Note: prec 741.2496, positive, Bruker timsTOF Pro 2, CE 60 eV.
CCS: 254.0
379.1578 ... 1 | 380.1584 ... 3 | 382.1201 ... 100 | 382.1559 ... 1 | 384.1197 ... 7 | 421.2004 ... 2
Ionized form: [2M+Na]+
What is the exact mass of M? 359.1304
Formula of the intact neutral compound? C18H21N3O3S
